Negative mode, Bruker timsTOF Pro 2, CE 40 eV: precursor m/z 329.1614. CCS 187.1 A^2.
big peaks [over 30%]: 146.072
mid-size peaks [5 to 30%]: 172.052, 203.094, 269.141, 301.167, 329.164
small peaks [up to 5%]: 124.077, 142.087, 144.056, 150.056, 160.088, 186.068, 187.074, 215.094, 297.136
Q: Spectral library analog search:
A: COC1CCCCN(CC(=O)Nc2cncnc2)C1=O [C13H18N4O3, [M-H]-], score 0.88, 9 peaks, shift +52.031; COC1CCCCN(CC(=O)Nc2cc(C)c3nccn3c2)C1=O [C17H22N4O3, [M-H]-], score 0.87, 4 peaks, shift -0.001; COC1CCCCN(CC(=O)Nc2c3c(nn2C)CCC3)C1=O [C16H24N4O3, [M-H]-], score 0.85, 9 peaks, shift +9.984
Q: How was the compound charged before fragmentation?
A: [M-H]-
Q: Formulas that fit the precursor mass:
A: C13H27FO8 (-1.0 ppm), C17H22N4O3 (-1.6 ppm), C9H23FN6O6 (+7.2 ppm), C15H29F3S2 (+7.3 ppm), C9H27ClN8OS (-9.2 ppm); 41 CHNOPSFCl formulas within 10 ppm
Q: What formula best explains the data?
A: C17H22N4O3
Q: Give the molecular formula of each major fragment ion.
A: 203.094 C10H11N4O-; 172.052 C9H6N3O-; 146.072 C8H8N3-
Q: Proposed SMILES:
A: C(=O)(CN1CCCCC(OC)C1=O)Nc1ccc2nc(C)cn2c1
